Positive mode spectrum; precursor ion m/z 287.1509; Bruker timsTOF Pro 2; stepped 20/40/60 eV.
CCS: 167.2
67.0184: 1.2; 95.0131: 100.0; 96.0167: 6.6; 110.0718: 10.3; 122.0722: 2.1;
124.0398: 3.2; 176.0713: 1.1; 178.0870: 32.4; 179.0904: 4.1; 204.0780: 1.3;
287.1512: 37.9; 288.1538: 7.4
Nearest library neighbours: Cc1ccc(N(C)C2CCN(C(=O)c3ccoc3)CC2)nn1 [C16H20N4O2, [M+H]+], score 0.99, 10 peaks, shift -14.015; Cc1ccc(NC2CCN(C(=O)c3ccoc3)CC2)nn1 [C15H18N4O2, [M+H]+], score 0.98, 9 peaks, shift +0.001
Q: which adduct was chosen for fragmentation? [M+H]+
Mass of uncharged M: 286.1430
Give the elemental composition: C15H18N4O2
Assign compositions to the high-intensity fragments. 178.0870 C10H12NO2+, 124.0398 C6H6NO2+, 110.0718 C5H8N3+, 95.0131 C5H3O2+
Degrees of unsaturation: 9
Proposed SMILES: CN(c1cccnn1)C1CCN(C(=O)c2ccoc2)CC1
